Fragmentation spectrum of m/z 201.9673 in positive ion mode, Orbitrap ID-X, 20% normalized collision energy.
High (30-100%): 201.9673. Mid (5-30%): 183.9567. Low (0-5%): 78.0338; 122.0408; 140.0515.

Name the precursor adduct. [M+H]+. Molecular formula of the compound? C5H5BBrNO2. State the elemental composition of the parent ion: C5H6BBrNO2+. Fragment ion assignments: 183.9567 C5H4BBrNO+. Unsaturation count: 4. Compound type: Organoheterocyclic compounds > Pyridines and derivatives > Halopyridines. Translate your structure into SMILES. OB(O)c1ccc(Br)nc1.
